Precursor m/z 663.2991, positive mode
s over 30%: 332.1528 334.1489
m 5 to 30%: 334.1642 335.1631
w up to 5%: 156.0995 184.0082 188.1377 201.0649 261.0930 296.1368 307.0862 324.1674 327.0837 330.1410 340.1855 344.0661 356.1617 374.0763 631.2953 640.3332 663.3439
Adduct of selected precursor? [2M+H]+
Formula: C18H22ClN3O
Propose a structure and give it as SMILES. N#Cc1cnc(C(=O)N2CCCC3(CCCCC3)CC2)c(Cl)c1
Instrument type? Bruker timsTOF Pro 2
CE: 20/40/60 eV combined
CCS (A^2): 249.4
